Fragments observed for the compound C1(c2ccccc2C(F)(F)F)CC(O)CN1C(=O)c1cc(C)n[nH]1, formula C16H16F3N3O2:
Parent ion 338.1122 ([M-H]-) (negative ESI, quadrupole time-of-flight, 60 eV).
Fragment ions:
**> 30 %** 81.0462 145.0272
**5–30 %** 65.0146 84.0088 95.0614 106.0412 108.0333 125.0376 126.0342 133.0456 138.0664 142.0651 148.0505 150.0348 152.0498 161.0400 164.0505 172.0560 208.0863 244.0515
Collision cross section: 175.6
